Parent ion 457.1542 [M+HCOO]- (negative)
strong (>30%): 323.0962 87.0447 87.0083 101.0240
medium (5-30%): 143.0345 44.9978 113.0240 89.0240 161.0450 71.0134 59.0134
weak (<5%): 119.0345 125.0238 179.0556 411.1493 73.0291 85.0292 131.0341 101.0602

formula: C16H28O12
fragments: 323.0962 C12H19O10-; 143.0345 C6H7O4-; 101.0240 C4H5O3-; 87.0447 C4H7O2-; 87.0083 C3H3O3-
diagnostic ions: 113.0240 = hexuronic-acid or hexose ring fragment, 59.0134 = acetate or sugar cross-ring ion
class: Organooxygen compounds / Carbohydrates and carbohydrate conjugates
smiles: CC(C)C(=O)OCC1OC(OC2OC(CO)C(O)C(O)C2O)C(O)C(O)C1O
instrument: Orbitrap ID-X
collision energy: 30% (normalized)
